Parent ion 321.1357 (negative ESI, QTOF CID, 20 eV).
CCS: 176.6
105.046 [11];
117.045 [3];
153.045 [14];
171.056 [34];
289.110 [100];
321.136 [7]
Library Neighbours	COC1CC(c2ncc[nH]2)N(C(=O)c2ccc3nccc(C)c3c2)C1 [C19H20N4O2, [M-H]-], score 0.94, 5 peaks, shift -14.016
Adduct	[M-H]-
Candidate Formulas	C18H18N4O2 (0.0 ppm), C14H23FO7 (+0.6 ppm), C11H23F4N2O2P (-1.1 ppm), C11H23FN6S2 (+6.2 ppm), C14H14N10 (+8.3 ppm); 38 CHNOPSFCl formulas within 10 ppm
Formula	C18H18N4O2
Smiles	COC1CC(c2ncc[nH]2)N(C(=O)c2ccc3ncccc3c2)C1
